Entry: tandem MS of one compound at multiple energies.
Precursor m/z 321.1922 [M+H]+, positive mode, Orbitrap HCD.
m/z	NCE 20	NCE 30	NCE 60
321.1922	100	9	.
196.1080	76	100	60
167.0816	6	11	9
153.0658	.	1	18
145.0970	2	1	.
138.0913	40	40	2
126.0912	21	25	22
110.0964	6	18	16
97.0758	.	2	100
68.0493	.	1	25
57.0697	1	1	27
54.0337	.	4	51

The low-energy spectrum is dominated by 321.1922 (C16H25N4O3+), the high-energy spectrum by 97.0758 (C5H9N2+).
{"fragments": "196.1080 C9H14N3O2+; 167.0816 C8H11N2O2+; 153.0658 C7H9N2O2+; 138.0913 C8H12NO+; 126.0912 C7H12NO+; 110.0964 C7H12N+; 97.0758 C5H9N2+; 68.0493 C4H6N+", "formula": "C16H24N4O3", "smiles": "CCN1C(=O)C2CN(Cc3nc(C(C)(C)C)co3)CCN2C1=O"}
